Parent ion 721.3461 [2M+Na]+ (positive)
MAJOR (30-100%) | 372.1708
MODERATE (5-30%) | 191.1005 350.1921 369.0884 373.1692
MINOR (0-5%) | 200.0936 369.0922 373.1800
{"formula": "C21H23N3O2", "instrument": "Bruker timsTOF Pro 2", "collision_energy": "40 eV", "ccs": "264.3"}
